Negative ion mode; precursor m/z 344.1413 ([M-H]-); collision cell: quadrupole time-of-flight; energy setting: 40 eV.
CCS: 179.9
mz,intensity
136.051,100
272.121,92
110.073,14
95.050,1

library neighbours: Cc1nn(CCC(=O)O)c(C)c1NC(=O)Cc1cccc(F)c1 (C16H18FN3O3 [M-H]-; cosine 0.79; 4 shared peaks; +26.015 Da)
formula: C18H20FN3O3
fragments: 272.121 C15H15FN3O-, 136.051 C6H6N3O-, 110.073 C5H8N3-
smiles: Cc1nn(CCC(=O)O)c(C)c1NC(=O)C1CCc2cc(F)ccc21
name: 3-[4-(5-fluoro-2,3-dihydro-1H-indene-1-amido)-3,5-dimethyl-1H-pyrazol-1-yl]propanoic acid
